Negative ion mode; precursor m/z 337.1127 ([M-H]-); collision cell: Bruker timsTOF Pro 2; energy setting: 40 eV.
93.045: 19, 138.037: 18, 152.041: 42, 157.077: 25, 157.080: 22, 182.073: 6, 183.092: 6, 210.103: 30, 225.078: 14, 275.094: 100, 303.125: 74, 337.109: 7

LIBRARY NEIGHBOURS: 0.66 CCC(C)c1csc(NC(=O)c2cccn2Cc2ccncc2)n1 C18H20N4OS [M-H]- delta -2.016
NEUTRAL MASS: 338.1201
CANDIDATE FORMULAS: C14H23FO6S (+0.1 ppm), C18H18N4OS (-0.5 ppm), C7H21ClF2N8OS (-4.7 ppm), C11H23N4O4PS (+6.5 ppm), C15H19ClF4N2 (+7.9 ppm); 69 CHNOPSFCl formulas within 10 ppm
FORMULA: C18H18N4OS
SMILES: O=C(Nc1nc2c(s1)CCCC2)c1cccn1Cc1ccncc1
